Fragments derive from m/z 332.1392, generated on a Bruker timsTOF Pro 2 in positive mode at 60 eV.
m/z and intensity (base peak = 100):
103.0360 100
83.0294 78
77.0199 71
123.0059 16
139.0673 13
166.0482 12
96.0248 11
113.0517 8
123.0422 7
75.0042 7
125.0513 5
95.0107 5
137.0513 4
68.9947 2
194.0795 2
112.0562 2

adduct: [M+H]+
candidate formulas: C20H17N3O2 (-0.5 ppm), C15H17F4N3O (+3.5 ppm), C8H20F2N7O3P (-4.2 ppm), C18H22NO3P (-5.5 ppm); 55 CHNOPSFCl formulas within 10 ppm
formula: C15H17F4N3O
rdbe: 7
groups: amide; pyridine; piperazine; trifluoromethyl; aryl fluoride
smiles: O=C(N1CCN(c2ccc(F)cn2)CC1)C1(C(F)(F)F)CCC1
name: 1-(5-fluoropyridin-2-yl)-4-[1-(trifluoromethyl)cyclobutanecarbonyl]piperazine
